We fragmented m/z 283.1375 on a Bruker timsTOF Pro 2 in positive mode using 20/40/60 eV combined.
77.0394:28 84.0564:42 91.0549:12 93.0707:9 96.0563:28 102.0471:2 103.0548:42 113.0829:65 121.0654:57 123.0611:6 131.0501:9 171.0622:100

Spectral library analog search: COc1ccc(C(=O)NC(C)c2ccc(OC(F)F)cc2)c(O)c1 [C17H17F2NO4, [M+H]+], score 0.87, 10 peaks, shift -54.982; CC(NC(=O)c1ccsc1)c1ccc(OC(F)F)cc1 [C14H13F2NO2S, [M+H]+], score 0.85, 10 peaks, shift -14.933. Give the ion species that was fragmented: [M+H]+. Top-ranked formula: C13H16F2N4O. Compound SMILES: CC(NCc1ncnn1C)c1cccc(OC(F)F)c1.
